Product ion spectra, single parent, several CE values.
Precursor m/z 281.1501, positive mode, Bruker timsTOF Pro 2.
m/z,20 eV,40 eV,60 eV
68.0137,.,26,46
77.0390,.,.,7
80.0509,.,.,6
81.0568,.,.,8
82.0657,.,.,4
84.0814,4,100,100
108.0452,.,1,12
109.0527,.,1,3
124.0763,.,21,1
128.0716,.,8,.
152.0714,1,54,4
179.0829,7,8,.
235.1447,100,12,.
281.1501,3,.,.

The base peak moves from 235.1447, C13H19N2O2+, at the lowest energy to 84.0814, C5H10N+, at the highest.
Adduct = [M+H]+
Fragments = 235.1447 C13H19N2O2+, 152.0714 C8H10NO2+, 124.0763 C7H10NO+, 108.0452 C6H6NO+, 84.0814 C5H10N+, 68.0137 C3H2NO+
Formula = C14H20N2O4
Name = (2R)-1-[3-(butan-2-yl)-1,2-oxazole-5-carbonyl]piperidine-2-carboxylic acid
Smiles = CCC(C)c1cc(C(=O)N2CCCCC2C(=O)O)on1
